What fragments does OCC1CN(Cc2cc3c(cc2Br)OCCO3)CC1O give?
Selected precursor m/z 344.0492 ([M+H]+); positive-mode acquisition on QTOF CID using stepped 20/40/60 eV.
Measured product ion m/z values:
[91.055, 3] [C7H7+] / [92.062, 3] [C7H8+] / [154.950, 5] [C6H4Br+] / [182.945, 3] [C7H4BrO+] / [198.976, 4] [C8H8BrO+] / [200.955, 14] [C7H6BrO2+] / [208.961, 2] [C9H6BrO+] / [226.971, 100] [C9H8BrO2+] / [344.050, 27] [C14H19BrNO4+]
CCS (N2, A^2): 167.4
